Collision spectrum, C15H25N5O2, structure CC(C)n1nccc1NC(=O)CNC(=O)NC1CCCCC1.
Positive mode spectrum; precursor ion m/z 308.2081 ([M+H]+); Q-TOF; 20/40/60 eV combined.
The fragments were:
strong (>30%): 84.056 [C3H6N3+] 183.125 [C8H15N4O+]
medium (5-30%): 110.035 [C4H4N3O+] 124.051 [C5H6N3O+] 126.103 [C6H12N3+] 141.077 [C5H9N4O+] 149.046 [C6H5N4O+] 167.057 [C6H7N4O2+] 209.104 [C9H13N4O2+] 308.208 [C15H26N5O2+]
weak (<5%): 94.040 [C4H4N3+] 96.056 [C4H6N3+] 106.040 [C5H4N3+]
Collision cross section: 179.7
